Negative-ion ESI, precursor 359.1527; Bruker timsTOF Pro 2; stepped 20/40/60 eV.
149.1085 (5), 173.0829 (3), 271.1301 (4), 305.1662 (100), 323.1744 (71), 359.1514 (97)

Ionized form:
[M+Cl]-
State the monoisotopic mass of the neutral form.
324.1838
Q: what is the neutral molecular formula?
C20H24N2O2
Annotated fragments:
323.1744 C20H23N2O2-, 305.1662 C20H21N2O-, 149.1085 C9H13N2-
Top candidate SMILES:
CC(CCc1ccncc1)NC(=O)C1(O)CCc2ccccc2C1
Which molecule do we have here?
2-hydroxy-N-[4-(pyridin-4-yl)butan-2-yl]-1,2,3,4-tetrahydronaphthalene-2-carboxamide
